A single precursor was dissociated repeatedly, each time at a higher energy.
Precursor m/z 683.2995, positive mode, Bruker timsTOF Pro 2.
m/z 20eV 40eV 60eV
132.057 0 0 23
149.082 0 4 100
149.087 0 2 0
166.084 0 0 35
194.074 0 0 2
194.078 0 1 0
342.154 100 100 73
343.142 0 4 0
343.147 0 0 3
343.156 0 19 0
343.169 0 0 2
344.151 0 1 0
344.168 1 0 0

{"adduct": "[2M+H]+", "formula": "C15H18F3N5O", "smiles": "n1cccc2nc(CNC(=O)C3CCCN(CC(F)(F)F)C3)[nH]c12"}
